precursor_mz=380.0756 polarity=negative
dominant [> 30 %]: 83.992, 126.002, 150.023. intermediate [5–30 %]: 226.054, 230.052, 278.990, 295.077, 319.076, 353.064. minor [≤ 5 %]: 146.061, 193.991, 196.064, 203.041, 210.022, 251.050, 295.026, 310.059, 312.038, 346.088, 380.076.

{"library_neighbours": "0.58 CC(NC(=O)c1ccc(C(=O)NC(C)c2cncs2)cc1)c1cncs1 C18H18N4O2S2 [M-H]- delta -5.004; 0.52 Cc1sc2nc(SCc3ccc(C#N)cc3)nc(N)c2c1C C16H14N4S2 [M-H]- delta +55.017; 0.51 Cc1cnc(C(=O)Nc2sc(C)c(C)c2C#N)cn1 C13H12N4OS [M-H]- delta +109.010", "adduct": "[M-H]-", "neutral_mass": "381.0817", "formula": "C16H19N3O4S2", "fragments": "295.077 C13H15N2O4S-; 278.990 C11H7N2O3S2-; 150.023 C4H8NO3S-; 126.002 C5H4NOS-; 83.992 C3H2NS-", "smiles": "CC(NC(=O)c1cccc(S(=O)(=O)N2CCOCC2)c1)c1cncs1", "instrument": "Bruker timsTOF Pro 2", "collision_energy": "40 eV", "ccs": "188.6"}
